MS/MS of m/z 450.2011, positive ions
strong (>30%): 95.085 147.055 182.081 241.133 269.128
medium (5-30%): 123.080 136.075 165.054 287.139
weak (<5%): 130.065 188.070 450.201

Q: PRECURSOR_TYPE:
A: [M+H]+
Q: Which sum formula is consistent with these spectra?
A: C25H27N3O5
Q: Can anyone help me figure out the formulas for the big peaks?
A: 269.128 C16H17N2O2+, 241.133 C15H17N2O+, 182.081 C9H12NO3+, 147.055 C8H7N2O+, 95.085 C7H11+
Q: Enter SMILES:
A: O=C(NC(Cc1ccc(O)cc1)C(=O)O)C1CCC(Cn2cnc3ccccc3c2=O)CC1
Q: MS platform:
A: Orbitrap ID-X
Q: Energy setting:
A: NCE 30%
